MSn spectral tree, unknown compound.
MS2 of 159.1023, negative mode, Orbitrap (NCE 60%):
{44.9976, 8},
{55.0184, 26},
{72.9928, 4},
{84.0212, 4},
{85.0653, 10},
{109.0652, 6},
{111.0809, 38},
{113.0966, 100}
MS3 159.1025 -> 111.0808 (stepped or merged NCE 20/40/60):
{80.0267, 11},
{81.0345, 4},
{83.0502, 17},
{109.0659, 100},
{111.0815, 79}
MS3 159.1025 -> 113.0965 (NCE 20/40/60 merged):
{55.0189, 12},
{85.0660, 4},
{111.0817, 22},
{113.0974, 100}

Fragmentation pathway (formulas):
C8H15O3- -(CH4O2)-> C7H11O-
C8H15O3- -(CH2O2)-> C7H13O-
PRECURSOR_TYPE: [M-H]-. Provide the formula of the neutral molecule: C8H16O3. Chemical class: Organic acids and derivatives / Hydroxy acids and derivatives. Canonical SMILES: CCCCCCC(O)C(=O)O. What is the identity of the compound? 2-HYDROXYOCTANOIC ACID.
